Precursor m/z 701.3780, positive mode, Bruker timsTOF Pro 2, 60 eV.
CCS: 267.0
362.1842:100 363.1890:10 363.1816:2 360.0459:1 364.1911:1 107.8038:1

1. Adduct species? [2M+Na]+
2. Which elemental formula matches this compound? C20H25N3O2
